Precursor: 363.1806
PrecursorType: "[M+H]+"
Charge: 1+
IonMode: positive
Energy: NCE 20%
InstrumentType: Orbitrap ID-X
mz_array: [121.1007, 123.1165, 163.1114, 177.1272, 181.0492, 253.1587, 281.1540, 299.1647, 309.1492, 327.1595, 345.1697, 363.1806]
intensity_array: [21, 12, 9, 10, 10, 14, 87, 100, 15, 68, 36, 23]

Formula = C20H26O6
Np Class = Terpenoids > Diterpenoids > Secokaurane diterpenoids
Name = Nodosin
Smiles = C=C1C(=O)C23CC1CC(O)C2C12COC(O)C1C(C)(C)CCC2OC3=O
